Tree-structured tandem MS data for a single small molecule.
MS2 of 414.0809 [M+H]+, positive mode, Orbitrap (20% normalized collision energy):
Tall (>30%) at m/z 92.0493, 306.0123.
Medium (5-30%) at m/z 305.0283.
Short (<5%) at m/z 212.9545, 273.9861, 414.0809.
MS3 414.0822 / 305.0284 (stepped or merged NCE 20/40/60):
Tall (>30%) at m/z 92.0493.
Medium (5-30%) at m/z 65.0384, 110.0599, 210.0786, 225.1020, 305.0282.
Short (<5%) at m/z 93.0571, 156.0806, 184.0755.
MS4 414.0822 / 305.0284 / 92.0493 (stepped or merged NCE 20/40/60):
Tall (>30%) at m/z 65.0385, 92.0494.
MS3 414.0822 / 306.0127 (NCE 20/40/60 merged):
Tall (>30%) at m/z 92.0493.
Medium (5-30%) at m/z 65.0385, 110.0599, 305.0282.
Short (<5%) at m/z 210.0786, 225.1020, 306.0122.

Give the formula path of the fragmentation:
C20H21BrN3O2+, minus C6H7NO gives C14H14BrN2O+, minus C8H8BrNO gives C6H6N+
C20H21BrN3O2+, minus C6H8N2 gives C14H13BrNO2+
Which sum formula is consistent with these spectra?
C20H20BrN3O2
Proposed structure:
COc1cc(CNCc2ccccn2)cc(Br)c1OCc1cccnc1
